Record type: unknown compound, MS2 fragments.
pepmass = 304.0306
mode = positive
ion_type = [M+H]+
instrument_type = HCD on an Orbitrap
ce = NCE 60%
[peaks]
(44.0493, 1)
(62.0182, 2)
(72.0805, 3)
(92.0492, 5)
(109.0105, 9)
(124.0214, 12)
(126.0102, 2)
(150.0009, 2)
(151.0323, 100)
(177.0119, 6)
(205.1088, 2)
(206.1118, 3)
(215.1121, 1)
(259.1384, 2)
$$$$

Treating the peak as [M+H]+ leaves a neutral of 304.0306 - 1.0073 = 303.0233 Da.
Only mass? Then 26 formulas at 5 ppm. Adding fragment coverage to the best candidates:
C14H10ClN3OS 0.0 ppm, 95%
C13H10N3O2PS +0.6 ppm, 95%
C6H12Cl2FN7S -0.9 ppm, 95%
Explained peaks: C14H10ClN3OS ties C13H10N3O2PS. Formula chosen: C14H10ClN3OS (0.0 ppm, RDBE 11).
Sub-formulas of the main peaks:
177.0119 C8H5N2OS+, loss of C6H6ClN
151.0323 C7H7N2S+, loss of C7H4ClNO
92.0492 C6H6N+, loss of C8H5ClN2OS
Substructure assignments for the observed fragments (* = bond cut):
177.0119 *C(=O)Nc1nc2ccccc2s1
151.0323 *Nc1nc2ccccc2s1
92.0492 *Nc1ccccc1*
The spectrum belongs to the C14H10ClN3OS compound O=C(Nc1nc2ccccc2s1)Nc1ccccc1Cl.
